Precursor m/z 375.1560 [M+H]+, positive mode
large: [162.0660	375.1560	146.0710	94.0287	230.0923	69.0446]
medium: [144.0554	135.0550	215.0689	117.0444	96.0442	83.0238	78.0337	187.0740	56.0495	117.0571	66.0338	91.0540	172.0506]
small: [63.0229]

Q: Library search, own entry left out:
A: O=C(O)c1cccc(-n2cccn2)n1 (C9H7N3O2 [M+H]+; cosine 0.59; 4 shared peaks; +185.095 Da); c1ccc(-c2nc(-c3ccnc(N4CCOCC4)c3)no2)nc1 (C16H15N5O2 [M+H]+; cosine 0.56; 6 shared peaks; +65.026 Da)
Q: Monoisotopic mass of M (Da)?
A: 374.1491
Q: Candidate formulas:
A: C12H28ClFN6S2 (-0.6 ppm), C20H18N6O2 (-1.1 ppm), C11H27ClN6O4S (-4.2 ppm), C22H27ClOS (+4.3 ppm), C14H28FO8P (-5.0 ppm); 56 CHNOPSFCl formulas within 5 ppm
Q: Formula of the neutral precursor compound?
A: C20H18N6O2
Q: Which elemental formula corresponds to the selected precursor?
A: C20H19N6O2+
Q: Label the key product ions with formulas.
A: 230.0923 C12H12N3O2+, 146.0710 C8H8N3+, 69.0446 C3H5N2+
Q: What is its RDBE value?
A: 15
Q: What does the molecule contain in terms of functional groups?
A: amide; methoxy; benzene ring; pyridine; pyrazole
Q: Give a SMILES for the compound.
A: c1ccc(-c2cc(NC(=O)c3cccc(-n4cccn4)n3)n(C)n2)cc1OC
Q: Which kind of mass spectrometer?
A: Orbitrap ID-X, MSn scans merged into one pseudo-MS2
Q: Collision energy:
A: NCE 20/40/45/60 merged
